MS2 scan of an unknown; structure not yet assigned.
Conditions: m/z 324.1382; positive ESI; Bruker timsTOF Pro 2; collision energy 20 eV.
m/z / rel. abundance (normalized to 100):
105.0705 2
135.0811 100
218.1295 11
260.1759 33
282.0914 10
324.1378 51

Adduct [M+H]+ -> M = 324.1382 - 1.0073 = 323.1309 Da
Entry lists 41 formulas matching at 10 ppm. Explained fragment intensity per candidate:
C15H21N3O3S +1.7 ppm, 100%
C12H22FN3O4S -1.8 ppm, 100%
C13H26NO4PS -3.4 ppm, 100%
C9H22N7O2PS +4.9 ppm, 100%
C10H21F4N3O2S +5.8 ppm, 93%
Tie-break: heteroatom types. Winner C15H21N3O3S (+1.7 ppm, RDBE 7); runner-up C12H22FN3O4S needs more element kinds.
My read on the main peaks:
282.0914 C12H16N3O3S+, loss of propene (C3H6)
135.0811 C9H11O+, loss of C6H11N3O2S
Annotation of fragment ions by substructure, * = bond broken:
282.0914 *n1c(C)nnc1S(=O)(=O)CCc1ccc(OC)cc1
135.0811 *CCc1ccc(OC)cc1
Best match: CCCn1c(C)nnc1S(=O)(=O)CCc1ccc(OC)cc1 [C15H21N3O3S]
